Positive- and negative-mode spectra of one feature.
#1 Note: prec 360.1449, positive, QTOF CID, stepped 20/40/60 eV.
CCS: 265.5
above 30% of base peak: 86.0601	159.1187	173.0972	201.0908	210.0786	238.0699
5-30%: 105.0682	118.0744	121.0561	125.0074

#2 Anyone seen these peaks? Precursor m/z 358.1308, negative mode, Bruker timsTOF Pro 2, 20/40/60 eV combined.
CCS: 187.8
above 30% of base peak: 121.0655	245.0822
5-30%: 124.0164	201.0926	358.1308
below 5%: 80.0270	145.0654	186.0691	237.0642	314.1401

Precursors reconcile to 359.1376 from 360.1449 as [M+H]+; 359.1381 from 358.1308 as [M-H]-.
1. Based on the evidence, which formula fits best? C19H21NO6
2. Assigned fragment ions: from the [M+H]+ precursor, 210.0786 C10H12NO4+, 201.0908 C13H13O2+, 173.0972 C12H13O+, 159.1187 C12H15+, 86.0601 C4H8NO+
3. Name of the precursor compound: 4-{5-[(2,4-dimethylphenoxy)methyl]furan-2-carbonyl}morpholine-3-carboxylic acid
4. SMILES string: Cc1ccc(OCc2ccc(C(=O)N3CCOCC3C(=O)O)o2)c(C)c1
